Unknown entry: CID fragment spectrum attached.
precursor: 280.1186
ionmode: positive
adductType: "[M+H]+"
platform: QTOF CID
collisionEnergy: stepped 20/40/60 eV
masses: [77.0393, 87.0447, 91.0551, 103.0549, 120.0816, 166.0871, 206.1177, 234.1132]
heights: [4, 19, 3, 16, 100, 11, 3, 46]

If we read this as [M+H]+, the neutral should be 280.1186 - 1.0073 = 279.1113 Da.
A 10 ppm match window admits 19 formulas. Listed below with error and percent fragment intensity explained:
C14H17NO5 +2.3 ppm, 100%
C8H18N5O4P +6.0 ppm, 92%
C12H14FN5O2 -6.6 ppm, 100%
Tied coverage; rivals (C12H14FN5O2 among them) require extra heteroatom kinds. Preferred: C14H17NO5, +2.3 ppm, RDBE 7.
MS2 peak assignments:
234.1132 C13H16NO3+, loss of formic acid (or H2O + CO) (CH2O2)
166.0871 C9H12NO2+, loss of C5H6O3
120.0816 C8H10N+, loss of C6H8O5; phenylalanine immonium
103.0549 C8H7+, loss of C6H11NO5
87.0447 C4H7O2+, loss of C10H11NO3
77.0393 C6H5+, loss of C8H13NO5; phenyl
Substructures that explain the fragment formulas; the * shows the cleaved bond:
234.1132 *C(Cc1ccccc1)NC(=O)C1COCCO1
166.0871 *NC(Cc1ccccc1)C(=O)O
120.0816 *NC(*)Cc1ccccc1
103.0549 *C(*)Cc1ccccc1
The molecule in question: 2-[(1,4-dioxan-2-yl)formamido]-3-phenylpropanoic acid (C14H17NO5), SMILES N(C(=O)C1COCCO1)C(Cc1ccccc1)C(=O)O.
